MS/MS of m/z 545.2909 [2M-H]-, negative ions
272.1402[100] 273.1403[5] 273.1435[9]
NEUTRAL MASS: 273.1477
FORMULA: C15H19N3O2
PRECURSOR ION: C30H37N6O4-
FRAGMENTS: 272.1402 C15H18N3O2-
INSTRUMENT: Bruker timsTOF Pro 2
COLLISION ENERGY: 20 eV
CCS: 236.4
